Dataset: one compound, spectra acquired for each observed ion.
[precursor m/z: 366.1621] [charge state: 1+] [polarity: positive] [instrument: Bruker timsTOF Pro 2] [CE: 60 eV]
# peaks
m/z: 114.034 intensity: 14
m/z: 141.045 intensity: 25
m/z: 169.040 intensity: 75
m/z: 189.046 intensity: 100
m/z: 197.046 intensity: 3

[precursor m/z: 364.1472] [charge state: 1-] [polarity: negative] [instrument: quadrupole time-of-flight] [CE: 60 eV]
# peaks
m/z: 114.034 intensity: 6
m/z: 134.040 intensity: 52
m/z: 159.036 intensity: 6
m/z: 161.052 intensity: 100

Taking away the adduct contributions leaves 365.1548 from 366.1621 as [M+H]+, 365.1545 from 364.1472 as [M-H]-.
What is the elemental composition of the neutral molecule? C21H20FN3O2
Formula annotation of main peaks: from the [M-H]- precursor, 161.052 C9H6FN2-; 159.036 C9H4FN2-
Molecular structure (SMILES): CCc1ccc(CCNC(=O)C(=O)Nc2cnc3c(F)cccc3c2)cc1
Compound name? N-[2-(4-ethylphenyl)ethyl]-N'-(8-fluoroquinolin-3-yl)ethanediamide
